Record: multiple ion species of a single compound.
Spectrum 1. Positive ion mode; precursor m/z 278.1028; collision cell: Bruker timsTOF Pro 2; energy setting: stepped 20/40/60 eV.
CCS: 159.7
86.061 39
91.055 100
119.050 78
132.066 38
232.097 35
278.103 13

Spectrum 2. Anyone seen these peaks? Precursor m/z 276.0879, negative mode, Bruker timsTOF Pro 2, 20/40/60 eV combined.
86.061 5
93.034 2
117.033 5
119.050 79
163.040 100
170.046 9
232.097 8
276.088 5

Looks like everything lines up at 277.0955 from 278.1028 as [M+H]+, 277.0952 from 276.0879 as [M-H]- neutral.
What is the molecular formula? C14H15NO5. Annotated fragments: from the [M-H]- precursor, 232.097 C13H14NO3-, 170.046 C7H8NO4-, 119.050 C8H7O-, 117.033 C8H5O-, 86.061 C4H8NO-. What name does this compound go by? 4-(2,3-dihydro-1-benzofuran-2-carbonyl)morpholine-3-carboxylic acid. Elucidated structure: C1CN(C(=O)C2Cc3ccccc3O2)C(C(=O)O)CO1.
